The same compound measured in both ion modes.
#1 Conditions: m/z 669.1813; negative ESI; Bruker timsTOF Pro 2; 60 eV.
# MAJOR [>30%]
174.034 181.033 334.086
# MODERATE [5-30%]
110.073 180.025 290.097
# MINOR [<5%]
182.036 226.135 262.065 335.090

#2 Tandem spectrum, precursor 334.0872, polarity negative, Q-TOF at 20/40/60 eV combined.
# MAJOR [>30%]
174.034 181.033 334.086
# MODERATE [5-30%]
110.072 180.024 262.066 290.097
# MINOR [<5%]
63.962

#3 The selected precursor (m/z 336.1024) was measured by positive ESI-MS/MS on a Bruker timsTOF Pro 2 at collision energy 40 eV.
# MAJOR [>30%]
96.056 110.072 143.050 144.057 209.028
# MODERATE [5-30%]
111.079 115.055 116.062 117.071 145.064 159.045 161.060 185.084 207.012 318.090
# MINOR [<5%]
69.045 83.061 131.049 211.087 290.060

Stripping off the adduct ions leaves 335.0943 from 669.1813 as [2M-H]-; 335.0945 from 334.0872 as [M-H]-; 335.0951 from 336.1024 as [M+H]+.
Neutral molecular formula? C15H17N3O4S. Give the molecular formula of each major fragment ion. from the [M+H]+ precursor, 209.028 C10H9O3S+; 159.045 C10H7O2+; 143.050 C10H7O+; 110.072 C5H8N3+; 96.056 C4H6N3+. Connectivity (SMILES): CCn1cc(NS(=O)(=O)c2cc(C(=O)O)cc3c2CCC3)cn1.
